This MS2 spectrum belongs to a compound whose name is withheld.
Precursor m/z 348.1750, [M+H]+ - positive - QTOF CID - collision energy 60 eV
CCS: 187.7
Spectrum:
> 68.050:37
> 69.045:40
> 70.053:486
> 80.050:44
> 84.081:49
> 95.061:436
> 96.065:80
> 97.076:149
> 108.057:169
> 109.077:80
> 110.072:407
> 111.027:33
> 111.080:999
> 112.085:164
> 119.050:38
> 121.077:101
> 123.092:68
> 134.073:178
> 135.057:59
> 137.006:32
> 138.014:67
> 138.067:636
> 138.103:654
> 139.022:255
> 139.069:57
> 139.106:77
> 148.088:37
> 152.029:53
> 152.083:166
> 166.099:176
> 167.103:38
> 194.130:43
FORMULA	C18H25N3O2S
SMILES	COc1ccc(SC(C)C(=O)Nc2c(C)nn(C(C)C)c2C)cc1
NAME	N-[3,5-dimethyl-1-(propan-2-yl)-1H-pyrazol-4-yl]-2-[(4-methoxyphenyl)sulfanyl]propanamide
